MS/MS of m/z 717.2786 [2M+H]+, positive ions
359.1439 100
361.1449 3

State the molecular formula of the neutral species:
C19H22N2O3S
Anyone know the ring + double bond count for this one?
10
MS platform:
Bruker timsTOF Pro 2
Collision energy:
20 eV
CCS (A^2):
259.1
